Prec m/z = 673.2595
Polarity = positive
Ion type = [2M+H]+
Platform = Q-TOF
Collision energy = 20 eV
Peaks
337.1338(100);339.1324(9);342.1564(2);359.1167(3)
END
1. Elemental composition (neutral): C15H20N4O3S
2. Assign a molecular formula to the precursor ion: C30H41N8O6S2+
